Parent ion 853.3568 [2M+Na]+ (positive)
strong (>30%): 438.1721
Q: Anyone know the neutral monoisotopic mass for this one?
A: 415.1831
Q: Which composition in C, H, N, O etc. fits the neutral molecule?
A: C18H24F3N5O3
Q: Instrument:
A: Bruker timsTOF Pro 2
Q: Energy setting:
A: 60 eV
Q: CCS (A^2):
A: 273.4
